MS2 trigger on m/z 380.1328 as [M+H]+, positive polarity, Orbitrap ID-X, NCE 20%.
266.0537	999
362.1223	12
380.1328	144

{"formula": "C17H16F3N5O2", "smiles": "O=C1CC(CNC(=O)c2cccc(Nc3nccc(C(F)(F)F)n3)c2)CN1"}
